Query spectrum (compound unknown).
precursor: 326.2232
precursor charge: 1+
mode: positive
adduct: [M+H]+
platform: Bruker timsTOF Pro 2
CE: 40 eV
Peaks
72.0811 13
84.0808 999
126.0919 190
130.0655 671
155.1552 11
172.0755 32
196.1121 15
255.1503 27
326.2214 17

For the [M+H]+ case the neutral comes to 326.2232 - 1.0073 = 325.2159 Da.
10 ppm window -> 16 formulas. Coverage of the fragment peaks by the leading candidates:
C20H27N3O +1.6 ppm, 100%
C17H28FN3O2 -1.9 ppm, 62%
C10H25F2N9O +2.8 ppm, 66%
C13H24FN9 +6.3 ppm, 89%
C17H31N3OS -8.8 ppm, 62%
Record: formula C20H27N3O; mass accuracy +1.6 ppm; RDBE 9; chosen by fragment support.
Reading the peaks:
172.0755 C11H10NO+, loss of C9H18N2
130.0655 C9H8N+, loss of C11H20N2O; indolylmethyl (quinolinium)
126.0919 C7H12NO+, loss of C13H16N2
84.0808 C5H10N+, loss of C15H18N2O; tetrahydropyridinium (piperidine type)
Possible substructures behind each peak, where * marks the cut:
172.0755 *C(=O)CCc1c[nH]c2ccccc12
130.0655 *Cc1c[nH]c2ccccc12
126.0919 *CC(=O)N1CCCC(*)C1
The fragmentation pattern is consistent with O=C(CCc1c[nH]c2ccccc12)N1CCCC(N2CCCC2)C1, formula C20H27N3O.
